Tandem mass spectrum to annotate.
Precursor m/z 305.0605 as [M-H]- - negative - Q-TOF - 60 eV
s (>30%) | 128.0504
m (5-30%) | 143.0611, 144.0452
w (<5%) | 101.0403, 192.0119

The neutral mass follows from [M-H]- as 305.0605 + 1.0073 = 306.0678 Da.
formula_candidates=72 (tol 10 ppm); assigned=C14H14N2O4S; error=+1.1 ppm; rdbe=9
Reading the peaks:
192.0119 C9H6NO2S-, loss of C5H7NO2
128.0504 C9H6N-, loss of C5H7NO4S
Substructures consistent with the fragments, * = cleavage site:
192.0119 *S(=O)(=O)c1cccc2cnccc12
128.0504 *c1cccc2cnccc12
Hence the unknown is O=C(O)C1CCN(S(=O)(=O)c2cccc3cnccc23)C1, corresponding to C14H14N2O4S.
